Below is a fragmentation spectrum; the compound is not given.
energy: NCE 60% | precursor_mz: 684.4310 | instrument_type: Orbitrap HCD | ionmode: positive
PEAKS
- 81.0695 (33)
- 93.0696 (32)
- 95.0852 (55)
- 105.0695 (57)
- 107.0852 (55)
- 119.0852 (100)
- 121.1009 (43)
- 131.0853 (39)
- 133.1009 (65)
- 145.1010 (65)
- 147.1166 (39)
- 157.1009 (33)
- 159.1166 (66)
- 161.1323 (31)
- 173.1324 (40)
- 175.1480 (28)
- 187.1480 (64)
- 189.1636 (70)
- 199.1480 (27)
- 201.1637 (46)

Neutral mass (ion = [M+NH4]+): 684.4310 - 18.0338 = 666.3972 Da.
Of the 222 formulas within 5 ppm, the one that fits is C36H58O11 (-1.1 ppm, RDBE 8).
Here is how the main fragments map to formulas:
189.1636 C14H21+, loss of C22H41NO11
159.1166 C12H15+, loss of C24H47NO11
145.1010 C11H13+, loss of C25H49NO11
133.1009 C10H13+, loss of C26H49NO11
119.0852 C9H11+, loss of C27H51NO11
The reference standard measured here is 3-(Hexopyranosyloxy)-2,6,23-trihydroxyolean-12-en-28-oic acid, C36H58O11, CC1(C)CCC2(C(=O)O)CCC3(C)C(=CCC4C5(C)CC(O)C(OC6OC(CO)C(O)C(O)C6O)C(C)(CO)C5C(O)CC43C)C2C1.
Where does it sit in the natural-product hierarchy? Terpenoids; Triterpenoids
